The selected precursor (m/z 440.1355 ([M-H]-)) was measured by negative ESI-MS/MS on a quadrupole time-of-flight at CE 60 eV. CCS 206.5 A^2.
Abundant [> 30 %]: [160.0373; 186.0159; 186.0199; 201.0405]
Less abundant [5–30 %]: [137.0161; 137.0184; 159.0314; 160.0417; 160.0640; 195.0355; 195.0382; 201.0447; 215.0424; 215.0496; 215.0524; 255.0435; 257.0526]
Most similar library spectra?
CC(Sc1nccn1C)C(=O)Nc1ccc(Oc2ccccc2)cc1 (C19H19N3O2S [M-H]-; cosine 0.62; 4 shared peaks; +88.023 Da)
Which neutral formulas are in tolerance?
C21H23ClF3N3O2 (-0.7 ppm), C24H27NO3S2 (-1.0 ppm), C22H18F3N5O2 (+3.4 ppm), C16H29Cl2F4N3S (+7.3 ppm); 222 CHNOPSFCl formulas within 10 ppm
Molecular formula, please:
C21H23ClF3N3O2
Major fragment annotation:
160.0417 C9H6NO2-, 160.0373 C7H5F3N-, 137.0161 C8H6Cl-
Proposed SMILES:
CC(=O)Nc1cc(C(=O)NCC(CN(C)C)c2ccc(Cl)cc2)cc(C(F)(F)F)c1
Which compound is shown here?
N-[2-(4-chlorophenyl)-3-(dimethylamino)propyl]-3-acetamido-5-(trifluoromethyl)benzamide
